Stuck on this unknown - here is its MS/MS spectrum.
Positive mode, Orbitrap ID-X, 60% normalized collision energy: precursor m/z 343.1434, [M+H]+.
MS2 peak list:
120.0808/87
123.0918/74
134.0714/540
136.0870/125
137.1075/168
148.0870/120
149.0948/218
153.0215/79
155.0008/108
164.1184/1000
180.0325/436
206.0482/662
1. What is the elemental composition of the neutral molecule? C17H19ClN6
2. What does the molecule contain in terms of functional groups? aniline nitrogen; nitrile; pyridine; piperazine; pyrimidine; aryl chloride
3. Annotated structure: n1cnc(C)c(CC)c1N1CCN(c2ncc(C#N)cc2Cl)CC1
4. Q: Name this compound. 5-Chloro-6-[4-(5-ethyl-6-methylpyrimidin-4-yl)piperazin-1-yl]pyridine-3-carbonitrile
